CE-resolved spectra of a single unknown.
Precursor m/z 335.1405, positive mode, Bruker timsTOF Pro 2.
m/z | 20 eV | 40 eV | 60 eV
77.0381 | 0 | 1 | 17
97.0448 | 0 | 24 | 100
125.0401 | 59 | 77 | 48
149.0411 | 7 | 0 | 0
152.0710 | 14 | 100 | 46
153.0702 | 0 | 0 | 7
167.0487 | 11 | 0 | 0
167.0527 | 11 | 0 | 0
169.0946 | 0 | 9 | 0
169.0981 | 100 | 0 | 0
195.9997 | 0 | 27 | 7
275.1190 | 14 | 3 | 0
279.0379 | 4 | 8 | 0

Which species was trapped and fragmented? [M+H]+. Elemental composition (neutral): C17H19FN2O4. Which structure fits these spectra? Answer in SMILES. CC(C)(C)c1cc(C(=O)NC(CC(=O)O)c2ccc(F)cc2)no1.
